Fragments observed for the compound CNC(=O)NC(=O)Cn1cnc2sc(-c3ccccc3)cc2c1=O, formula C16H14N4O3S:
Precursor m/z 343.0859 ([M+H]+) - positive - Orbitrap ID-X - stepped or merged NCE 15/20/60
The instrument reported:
small peaks (≤ 5 %): 186.0370	174.0370	203.0449	214.0320	140.0493	212.0163 [C12H6NOS+]	129.0443
mid-size peaks (5–30 %): 229.0430 [C12H9N2OS+]	286.0647 [C14H12N3O2S+]	297.0428 [C14H9N4O2S+]	241.0429 [C13H9N2OS+]	343.0844 [C16H15N4O3S+]	115.0500 [C4H7N2O2+]	202.0320	57.0444 [C2H5N2+]	259.0538	213.0479 [C12H9N2S+]
big peaks (> 30 %): 211.0323 [C12H7N2S+]	269.0381 [C14H9N2O2S+]	312.0440 [C15H10N3O3S+]
